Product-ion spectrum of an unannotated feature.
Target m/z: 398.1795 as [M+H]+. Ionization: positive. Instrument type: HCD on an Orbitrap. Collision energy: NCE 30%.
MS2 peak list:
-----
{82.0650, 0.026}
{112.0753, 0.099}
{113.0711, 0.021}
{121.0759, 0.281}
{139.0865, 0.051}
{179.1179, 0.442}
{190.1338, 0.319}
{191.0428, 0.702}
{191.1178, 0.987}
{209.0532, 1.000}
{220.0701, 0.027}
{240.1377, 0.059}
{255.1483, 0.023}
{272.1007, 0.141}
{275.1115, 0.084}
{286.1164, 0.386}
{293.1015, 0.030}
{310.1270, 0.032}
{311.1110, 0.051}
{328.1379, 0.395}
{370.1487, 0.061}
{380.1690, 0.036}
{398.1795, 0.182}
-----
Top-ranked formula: C18H22F3N5O2. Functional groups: amide, pyrrolidine, pyrazole, trifluoromethyl. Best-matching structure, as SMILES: CC(C)c1nnc(C23CCC2CCN3C(=O)c2ccn(CCC(F)(F)F)n2)o1.
